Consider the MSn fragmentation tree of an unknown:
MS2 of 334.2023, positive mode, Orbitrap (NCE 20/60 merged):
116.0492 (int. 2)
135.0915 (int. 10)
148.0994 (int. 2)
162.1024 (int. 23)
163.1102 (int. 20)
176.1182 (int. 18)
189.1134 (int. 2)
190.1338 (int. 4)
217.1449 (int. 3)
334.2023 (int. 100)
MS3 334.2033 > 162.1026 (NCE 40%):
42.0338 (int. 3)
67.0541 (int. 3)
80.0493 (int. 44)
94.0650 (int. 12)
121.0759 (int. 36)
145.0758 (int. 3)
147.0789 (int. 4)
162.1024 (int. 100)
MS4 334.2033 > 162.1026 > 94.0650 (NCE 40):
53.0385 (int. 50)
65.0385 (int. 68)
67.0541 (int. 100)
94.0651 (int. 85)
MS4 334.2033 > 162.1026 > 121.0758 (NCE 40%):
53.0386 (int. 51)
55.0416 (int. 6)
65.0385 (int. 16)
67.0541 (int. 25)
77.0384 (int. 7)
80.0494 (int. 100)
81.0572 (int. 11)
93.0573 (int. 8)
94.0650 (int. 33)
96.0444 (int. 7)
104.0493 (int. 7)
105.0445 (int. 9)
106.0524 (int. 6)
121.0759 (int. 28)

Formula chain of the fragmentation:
C20H24N5+ -(C11H12N2)-> C9H12N3+ -(C2H3N)-> C7H9N2+
How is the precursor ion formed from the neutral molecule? [M+H]+
Deduce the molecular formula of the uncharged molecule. C20H23N5
2D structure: n1c(C)nc(N2CCN(Cc3ccc(C#N)cc3)CC2)c2c1CCC2
